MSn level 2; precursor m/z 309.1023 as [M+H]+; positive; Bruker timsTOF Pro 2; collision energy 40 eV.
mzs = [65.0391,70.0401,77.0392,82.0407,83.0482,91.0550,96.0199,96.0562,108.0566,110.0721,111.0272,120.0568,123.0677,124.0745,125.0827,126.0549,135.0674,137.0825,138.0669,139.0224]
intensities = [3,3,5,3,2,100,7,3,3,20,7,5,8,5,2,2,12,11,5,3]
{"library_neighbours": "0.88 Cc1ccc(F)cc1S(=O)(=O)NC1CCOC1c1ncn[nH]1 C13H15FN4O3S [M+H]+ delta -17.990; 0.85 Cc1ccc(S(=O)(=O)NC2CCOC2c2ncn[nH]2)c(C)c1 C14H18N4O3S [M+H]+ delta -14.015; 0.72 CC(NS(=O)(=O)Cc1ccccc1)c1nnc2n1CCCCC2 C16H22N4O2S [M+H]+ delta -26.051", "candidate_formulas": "C13H16N4O3S (+2.3 ppm), C11H18F5O2P (-4.7 ppm), C20H17ClO (-5.7 ppm); 54 CHNOPSFCl formulas within 10 ppm", "formula": "C13H16N4O3S", "fragments": "137.0825 C6H9N4+; 135.0674 C6H7N4+; 123.0677 C5H7N4+; 120.0568 C6H6N3+; 111.0272 C6H7S+; 110.0721 C5H8N3+; 96.0199 C3H2N3O+; 91.0550 C7H7+", "smiles": "Cc1ccccc1S(=O)(=O)NC1CCOC1c1ncn[nH]1"}
